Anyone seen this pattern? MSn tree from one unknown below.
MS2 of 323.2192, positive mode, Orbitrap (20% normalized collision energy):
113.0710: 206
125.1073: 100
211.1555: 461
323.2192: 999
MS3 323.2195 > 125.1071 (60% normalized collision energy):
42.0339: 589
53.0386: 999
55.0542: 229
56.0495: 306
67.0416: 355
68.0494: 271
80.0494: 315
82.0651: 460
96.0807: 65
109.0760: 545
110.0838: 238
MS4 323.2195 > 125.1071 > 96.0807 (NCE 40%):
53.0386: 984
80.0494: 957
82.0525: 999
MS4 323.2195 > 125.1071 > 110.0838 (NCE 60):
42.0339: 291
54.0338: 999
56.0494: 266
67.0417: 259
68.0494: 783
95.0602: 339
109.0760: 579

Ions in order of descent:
C15H27N6O2+ -(C8H14N4O2)-> C7H13N2+ -(CH3N)-> C6H10N+
C15H27N6O2+ -(C8H14N4O2)-> C7H13N2+ -(CH3)-> C6H10N2+
1. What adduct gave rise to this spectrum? [M+H]+
2. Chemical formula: C15H26N6O2
3. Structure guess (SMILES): CC(C)c1nc(CN2CCN(CCN3CCNC3=O)CC2)no1
